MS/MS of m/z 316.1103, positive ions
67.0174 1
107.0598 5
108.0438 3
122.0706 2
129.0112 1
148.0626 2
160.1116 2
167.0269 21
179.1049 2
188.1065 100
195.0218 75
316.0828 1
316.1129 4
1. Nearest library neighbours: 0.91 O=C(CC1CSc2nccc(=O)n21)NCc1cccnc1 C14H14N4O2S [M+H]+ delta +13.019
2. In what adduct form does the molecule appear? [M+H]+
3. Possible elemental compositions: C8H21N5O4S2 (-1.5 ppm), C13H21ClF3NS (-1.6 ppm), C14H19FNO4P (-1.7 ppm), C8H16ClF2N7O2 (+2.6 ppm), C16H17N3O2S (-3.6 ppm); 23 CHNOPSFCl formulas within 5 ppm
4. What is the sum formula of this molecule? C16H17N3O2S
5. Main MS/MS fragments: 195.0218 C8H7N2O2S+; 188.1065 C12H14NO+; 167.0269 C7H7N2OS+; 107.0598 C6H7N2+
6. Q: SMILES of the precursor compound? Cc1cccc(C)c1NC(=O)CC1CSc2nccc(=O)n21
7. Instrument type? Orbitrap ID-X
8. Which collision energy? NCE 30%
